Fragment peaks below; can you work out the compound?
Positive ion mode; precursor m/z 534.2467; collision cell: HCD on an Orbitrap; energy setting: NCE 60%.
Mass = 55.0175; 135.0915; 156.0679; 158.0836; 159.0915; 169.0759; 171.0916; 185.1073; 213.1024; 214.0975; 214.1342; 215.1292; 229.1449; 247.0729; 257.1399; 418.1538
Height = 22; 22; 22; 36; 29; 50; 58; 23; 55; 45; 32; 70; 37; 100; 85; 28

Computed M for [M+H]+: 534.2467 - 1.0073 = 533.2394
My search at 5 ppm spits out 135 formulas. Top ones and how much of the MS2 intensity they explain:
C22H34F3N7O3S -0.3 ppm, 100%
C27H37ClFN5OS +0.5 ppm, 100%
C26H37FN5O2PS +0.9 ppm, 100%
C30H30F3N5O -1.5 ppm, 100%
Tied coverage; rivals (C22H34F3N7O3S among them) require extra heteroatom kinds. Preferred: C30H30F3N5O, -1.5 ppm, RDBE 17.
Diagnostic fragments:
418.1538 C25H19F3N3+, loss of C5H12N2O
257.1399 C14H17N4O+, loss of C16H14F3N
229.1449 C13H17N4+, loss of C17H14F3NO
215.1292 C12H15N4+, loss of C18H16F3NO
213.1024 C13H13N2O+, loss of C17H18F3N3
159.0915 C10H11N2+, loss of C20H20F3N3O
135.0915 C8H11N2+, loss of C22H20F3N3O
Structural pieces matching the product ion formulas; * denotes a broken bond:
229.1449 *c1cc(*)n(-c2ccc(N3CCNCC3)cc2)n1
159.0915 *c1ccc(N2CCNCC2)cc1
The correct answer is ILK-IN-2, C30H30F3N5O, SMILES CNC(=O)CCc1cc(-c2ccc(-c3ccc(C(F)(F)F)cc3)cc2)nn1-c1ccc(N2CCNCC2)cc1.
